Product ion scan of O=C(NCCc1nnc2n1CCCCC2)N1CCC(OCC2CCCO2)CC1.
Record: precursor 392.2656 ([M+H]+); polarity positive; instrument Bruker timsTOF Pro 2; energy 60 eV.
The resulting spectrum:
strong (>30%): 164.1188 207.1247
medium (5-30%): 84.0816 108.0564 109.0640 122.0720 151.1109 165.0779
weak (<5%): 136.0876 151.0620 152.0697
